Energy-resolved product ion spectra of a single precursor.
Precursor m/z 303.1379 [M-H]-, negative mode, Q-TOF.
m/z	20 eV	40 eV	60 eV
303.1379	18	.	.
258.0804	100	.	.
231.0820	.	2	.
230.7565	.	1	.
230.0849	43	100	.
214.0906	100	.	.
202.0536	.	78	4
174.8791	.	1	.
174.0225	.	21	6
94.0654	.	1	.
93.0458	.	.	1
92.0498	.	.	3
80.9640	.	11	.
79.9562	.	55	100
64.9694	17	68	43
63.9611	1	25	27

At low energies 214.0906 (C10H16NO2S-) dominates the spectrum; 79.9562 (O3S-) does so at high energies.
Which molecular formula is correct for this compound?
C13H24N2O4S
2D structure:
CN(C)S(=O)(=O)NC(C(=O)O)C(C1CCC1)C1CCC1
